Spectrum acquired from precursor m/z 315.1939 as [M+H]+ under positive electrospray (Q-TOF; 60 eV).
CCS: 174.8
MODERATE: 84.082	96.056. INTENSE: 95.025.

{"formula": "C16H22N6O", "diagnostic_ions": "84.082 = tetrahydropyridinium (piperidine type)", "smiles": "c1cnnc(NC2CCN(C(=O)c3ccnn3C(C)C)CC2)c1"}
